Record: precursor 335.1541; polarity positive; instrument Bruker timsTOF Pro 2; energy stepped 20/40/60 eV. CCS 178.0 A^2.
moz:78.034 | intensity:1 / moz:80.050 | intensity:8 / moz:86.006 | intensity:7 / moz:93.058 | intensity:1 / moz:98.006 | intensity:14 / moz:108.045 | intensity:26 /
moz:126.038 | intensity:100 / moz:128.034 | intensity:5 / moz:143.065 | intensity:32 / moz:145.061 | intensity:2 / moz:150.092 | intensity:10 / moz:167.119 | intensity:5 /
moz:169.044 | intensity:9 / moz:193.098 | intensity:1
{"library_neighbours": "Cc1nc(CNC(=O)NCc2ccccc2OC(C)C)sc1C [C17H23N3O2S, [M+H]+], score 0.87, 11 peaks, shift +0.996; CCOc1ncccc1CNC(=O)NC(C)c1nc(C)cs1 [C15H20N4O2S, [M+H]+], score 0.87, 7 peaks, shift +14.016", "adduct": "[M+H]+", "candidate_formulas": "C16H19F5N2 (0.0 ppm), C11H25F2N2O5P (-0.3 ppm), C8H24ClFN8OS (+0.6 ppm), C16H22N4O2S (+1.4 ppm); 53 CHNOPSFCl formulas within 10 ppm", "formula": "C16H22N4O2S", "groups": "urea, pyridine, thiazole", "name": "1-[(2-propoxypyridin-3-yl)methyl]-3-[1-(1,3-thiazol-2-yl)propyl]urea", "smiles": "CCCOc1ncccc1CNC(=O)NC(CC)c1nccs1"}
